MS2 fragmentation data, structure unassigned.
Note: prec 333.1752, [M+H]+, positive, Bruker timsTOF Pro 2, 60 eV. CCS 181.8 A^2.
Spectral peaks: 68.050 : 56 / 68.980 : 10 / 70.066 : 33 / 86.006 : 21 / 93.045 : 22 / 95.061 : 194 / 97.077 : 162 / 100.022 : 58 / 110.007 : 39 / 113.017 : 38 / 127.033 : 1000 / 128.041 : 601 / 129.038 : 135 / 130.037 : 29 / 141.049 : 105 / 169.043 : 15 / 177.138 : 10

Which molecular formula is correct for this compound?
C17H24N4OS
Structure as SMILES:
Cc1nc(SCc2nc(C3CC3)no2)n(C2CCCCC2)c1C
